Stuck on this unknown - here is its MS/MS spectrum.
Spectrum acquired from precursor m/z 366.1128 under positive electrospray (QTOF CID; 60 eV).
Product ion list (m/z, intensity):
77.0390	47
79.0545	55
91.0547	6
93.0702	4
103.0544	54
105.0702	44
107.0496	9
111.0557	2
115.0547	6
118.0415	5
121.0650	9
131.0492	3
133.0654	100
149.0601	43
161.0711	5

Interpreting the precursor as [M+H]+ gives M = 366.1128 - 1.0073, i.e. 365.1055 Da.
Taking C16H19N3O5S from the 108 candidates at 10 ppm (+2.7 ppm error, RDBE 9).
Working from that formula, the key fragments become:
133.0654 C9H9O+, loss of C7H11N3O4S
121.0650 C8H9O+, loss of C8H11N3O4S
107.0496 C7H7O+, loss of C9H13N3O4S
105.0702 C8H9+, loss of C8H11N3O5S
103.0544 C8H7+, loss of C8H13N3O5S
79.0545 C6H7+, loss of C10H13N3O5S
77.0390 C6H5+, loss of C10H15N3O5S; phenyl
Likely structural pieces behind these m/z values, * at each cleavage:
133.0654 *c1ccc2c(c1)CC(C)O2
121.0650 *c1ccc2c(c1)CC(*)O2
Conclusion: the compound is Cc1nnc(C2CN(S(=O)(=O)c3ccc4c(c3)CC(C)O4)CCO2)o1, formula C16H19N3O5S.
Stereochemistry: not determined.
